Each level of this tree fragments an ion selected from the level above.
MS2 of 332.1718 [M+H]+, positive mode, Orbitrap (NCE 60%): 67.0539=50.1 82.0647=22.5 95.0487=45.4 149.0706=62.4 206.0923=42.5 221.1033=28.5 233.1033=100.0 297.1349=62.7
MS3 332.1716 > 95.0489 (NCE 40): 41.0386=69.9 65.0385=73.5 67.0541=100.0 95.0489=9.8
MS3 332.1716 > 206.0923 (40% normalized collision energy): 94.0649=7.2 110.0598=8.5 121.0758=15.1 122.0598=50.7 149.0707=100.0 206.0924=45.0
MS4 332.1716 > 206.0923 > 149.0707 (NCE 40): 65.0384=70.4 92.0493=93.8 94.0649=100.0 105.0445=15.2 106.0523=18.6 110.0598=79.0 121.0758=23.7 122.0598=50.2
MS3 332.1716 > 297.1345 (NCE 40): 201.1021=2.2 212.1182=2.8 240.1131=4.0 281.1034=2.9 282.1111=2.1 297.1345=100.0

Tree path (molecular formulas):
C16H22N5O3+ -(C10H15N5O2)-> C6H7O+
C16H22N5O3+ -(C6H10N2O)-> C10H12N3O2+ -(C2H3NO)-> C8H9N2O+
C16H22N5O3+ -(H5NO)-> C16H17N4O2+
Question: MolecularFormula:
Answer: C16H21N5O3
Question: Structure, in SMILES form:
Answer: Cc1cnc2c(c1N1CCC(C(N)=O)CC1)c(=O)n(C)c(=O)n2C
